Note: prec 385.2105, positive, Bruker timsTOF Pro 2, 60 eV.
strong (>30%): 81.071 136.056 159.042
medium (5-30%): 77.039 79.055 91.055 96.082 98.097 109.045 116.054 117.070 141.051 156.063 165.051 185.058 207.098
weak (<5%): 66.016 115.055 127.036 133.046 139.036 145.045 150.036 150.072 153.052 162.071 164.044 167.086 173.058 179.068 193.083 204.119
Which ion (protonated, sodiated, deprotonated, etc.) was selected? [M+H]+
Suggest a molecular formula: C20H27F3N2O2
Main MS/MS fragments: 185.058 C10H8F3+; 165.051 C10H7F2+; 159.042 C8H6F3+; 109.045 C7H6F+; 81.071 C6H9+
Present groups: alcohol; urea; benzene ring; trifluoromethyl
What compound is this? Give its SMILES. O=C(NCC1(c2cccc(C(F)(F)F)c2)CCCC1)NC1CCC(O)CC1
